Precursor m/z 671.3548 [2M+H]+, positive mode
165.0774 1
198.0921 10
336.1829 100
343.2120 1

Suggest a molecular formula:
C19H21N5O
Assign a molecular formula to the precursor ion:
C38H43N10O2+
Identify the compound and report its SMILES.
Cc1nnc2n1CCN(C(=O)c1cccn1CCc1ccccc1)C2
Instrument:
Bruker timsTOF Pro 2
Collision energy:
stepped 20/40/60 eV
CCS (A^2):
248.9
